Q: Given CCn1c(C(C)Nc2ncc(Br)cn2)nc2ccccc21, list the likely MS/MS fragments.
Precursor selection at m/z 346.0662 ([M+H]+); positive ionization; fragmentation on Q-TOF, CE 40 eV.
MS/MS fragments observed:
data = [
    (173.107, 999),
    (145.076, 487),
    (158.084, 86),
    (147.092, 49),
    (92.050, 34),
    (119.061, 33),
    (199.982, 25),
    (132.069, 22)
]
Collision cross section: 172.5
